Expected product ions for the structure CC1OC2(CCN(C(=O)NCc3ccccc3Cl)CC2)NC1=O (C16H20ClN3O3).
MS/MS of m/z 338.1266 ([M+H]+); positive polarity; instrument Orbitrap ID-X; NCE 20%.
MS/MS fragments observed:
m/z 82.065 (100) [C5H8N+]  171.113 (60) [C8H15N2O2+]  142.086 (58) [C7H12NO2+]  154.086 (47) [C8H12NO2+]  70.065 (32) [C4H8N+]  249.079 (20) [C13H14ClN2O+]  197.092 (13) [C9H13N2O3+]  125.071 (10) [C6H9N2O+]  197.048 (7) [C9H10ClN2O+]  125.015 (7) [C7H6Cl+]  142.042 (6) [C7H9ClN+]  338.125 (5) [C16H21ClN3O3+]  72.044 (5) [C3H6NO+]  185.048 (3) [C8H10ClN2O+].
